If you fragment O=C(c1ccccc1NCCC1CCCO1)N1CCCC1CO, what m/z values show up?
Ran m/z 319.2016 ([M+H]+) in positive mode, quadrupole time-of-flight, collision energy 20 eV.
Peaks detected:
(319.2018, 343)(C18H27N2O3+) (301.1909, 101)(C18H25N2O2+) (236.1285, 154) (218.1179, 999)(C13H16NO2+) (148.0760, 236)(C9H10NO+) (134.0605, 239)(C8H8NO+) (130.0655, 27)(C9H8N+) (97.0650, 56)(C6H9O+) (85.0649, 31)(C5H9O+) (84.0806, 131)(C5H10N+) (71.0492, 180)(C4H7O+)
Collision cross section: 178.1
